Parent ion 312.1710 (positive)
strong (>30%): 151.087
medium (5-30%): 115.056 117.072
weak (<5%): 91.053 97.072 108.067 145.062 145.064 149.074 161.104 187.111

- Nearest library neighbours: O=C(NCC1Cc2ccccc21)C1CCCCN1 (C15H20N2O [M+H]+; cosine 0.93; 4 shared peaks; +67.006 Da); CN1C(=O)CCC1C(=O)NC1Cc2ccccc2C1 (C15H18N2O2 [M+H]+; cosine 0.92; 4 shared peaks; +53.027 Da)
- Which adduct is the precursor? [M+H-CH3OH]+
- Formulas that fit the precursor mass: C19H25N3O3 (+1.0 ppm), C16H26FN3O4 (-2.3 ppm), C14H26ClN7O (+3.5 ppm), C19H28ClF2N (+6.1 ppm); 38 CHNOPSFCl formulas within 10 ppm
- What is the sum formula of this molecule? C19H25N3O3
- Identify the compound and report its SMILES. COC(=O)C(C)C(NC(=O)c1cc(C(C)C)n(C)n1)c1ccccc1
- Which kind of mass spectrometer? Bruker timsTOF Pro 2
- Which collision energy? 40 eV
- CCS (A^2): 177.8
